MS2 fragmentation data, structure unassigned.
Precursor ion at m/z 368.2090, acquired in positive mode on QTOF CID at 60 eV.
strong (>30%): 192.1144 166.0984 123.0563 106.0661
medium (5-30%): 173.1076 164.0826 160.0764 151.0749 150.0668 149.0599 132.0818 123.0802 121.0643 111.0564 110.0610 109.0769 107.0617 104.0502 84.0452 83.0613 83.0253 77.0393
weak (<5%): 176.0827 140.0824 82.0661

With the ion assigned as [M+H]+, the free molecule has mass 368.2090 - 1.0073 = 367.2017.
How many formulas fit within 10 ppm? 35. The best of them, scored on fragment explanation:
C17H26FN5O3 -0.7 ppm, 100%
C18H30N3O3P -2.1 ppm, 100%
C20H25N5O2 +2.4 ppm, 100%
Fragment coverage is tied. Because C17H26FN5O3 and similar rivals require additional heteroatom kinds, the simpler C20H25N5O2 is chosen (+2.4 ppm; RDBE 11).
Explained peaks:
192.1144 C10H14N3O+, loss of C10H12N2O
166.0984 C8H12N3O+, loss of C12H14N2O
160.0764 C10H10NO+, loss of C10H16N4O
150.0668 C7H8N3O+, loss of C13H18N2O
123.0563 C6H7N2O+, loss of C14H19N3O
110.0610 C6H8NO+, loss of C14H18N4O
109.0769 C6H9N2+, loss of C14H17N3O2
106.0661 C7H8N+, loss of C13H18N4O2
83.0613 C4H7N2+, loss of C16H19N3O2
Likely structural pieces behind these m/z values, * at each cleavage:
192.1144 *CCN(CC*)c1nc(C)cc(OC)n1
160.0764 *C1CCN(c2ccccc2)C1=O
123.0563 *c1nc(C)cc(OC)n1
106.0661 *CN(*)c1ccccc1
Everything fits 3-[4-(4-methoxy-6-methylpyrimidin-2-yl)piperazin-1-yl]-1-phenylpyrrolidin-2-one, C20H25N5O2, SMILES COc1cc(C)nc(N2CCN(C3CCN(c4ccccc4)C3=O)CC2)n1.
Configuration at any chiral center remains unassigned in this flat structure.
